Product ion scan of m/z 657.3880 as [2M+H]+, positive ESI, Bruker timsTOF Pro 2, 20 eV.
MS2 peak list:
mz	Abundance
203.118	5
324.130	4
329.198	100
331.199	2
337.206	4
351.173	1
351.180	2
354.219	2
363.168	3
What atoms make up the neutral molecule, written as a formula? C18H24N4O2
Fragmentation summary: 329.198 C18H25N4O2+, 203.118 C12H15N2O+
Groups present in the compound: amide, aniline nitrogen, benzene ring
Structural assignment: CC(=O)N1CCc2cc(NC(C)c3nc(C(C)(C)C)no3)ccc21
